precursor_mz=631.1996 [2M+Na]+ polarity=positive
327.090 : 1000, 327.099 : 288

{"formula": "C16H17FN2OS", "instrument": "Bruker timsTOF Pro 2", "collision_energy": "20 eV", "ccs": "246.7"}
